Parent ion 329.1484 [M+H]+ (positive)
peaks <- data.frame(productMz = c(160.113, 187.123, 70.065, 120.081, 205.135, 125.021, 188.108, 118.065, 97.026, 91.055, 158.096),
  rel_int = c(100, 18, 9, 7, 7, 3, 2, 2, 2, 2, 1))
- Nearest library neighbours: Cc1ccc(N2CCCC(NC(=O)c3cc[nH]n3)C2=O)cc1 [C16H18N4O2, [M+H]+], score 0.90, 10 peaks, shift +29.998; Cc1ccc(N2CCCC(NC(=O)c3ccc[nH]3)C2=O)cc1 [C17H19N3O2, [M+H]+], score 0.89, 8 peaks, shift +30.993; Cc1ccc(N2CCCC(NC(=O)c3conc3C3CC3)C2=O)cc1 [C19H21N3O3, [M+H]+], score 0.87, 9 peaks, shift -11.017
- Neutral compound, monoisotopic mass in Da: 328.1399
- Possible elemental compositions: C17H23F2O2P (+2.3 ppm), C16H19F3N2O2 (+3.8 ppm), C10H22ClFN6O3 (-4.5 ppm); 49 CHNOPSFCl formulas within 10 ppm
- Elemental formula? C16H19F3N2O2
- formula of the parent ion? C16H20F3N2O2+
- Interpret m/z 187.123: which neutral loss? C4H5F3O2
- Write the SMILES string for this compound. Cc1ccc(N2CCCC(NC(=O)CCC(F)(F)F)C2=O)cc1
- Which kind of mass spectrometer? Bruker timsTOF Pro 2
- Energy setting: 40 eV
- CCS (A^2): 174.1
